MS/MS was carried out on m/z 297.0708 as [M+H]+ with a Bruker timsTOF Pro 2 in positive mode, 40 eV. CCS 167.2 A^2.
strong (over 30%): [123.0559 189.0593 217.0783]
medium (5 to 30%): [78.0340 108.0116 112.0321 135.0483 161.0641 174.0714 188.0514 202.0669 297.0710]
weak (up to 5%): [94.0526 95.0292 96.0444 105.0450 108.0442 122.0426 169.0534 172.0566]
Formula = C13H13FN2O3S
Smiles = CS(=O)(=O)NCc1ccc(Oc2cccc(F)c2)nc1
Name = N-{[6-(3-fluorophenoxy)pyridin-3-yl]methyl}methanesulfonamide
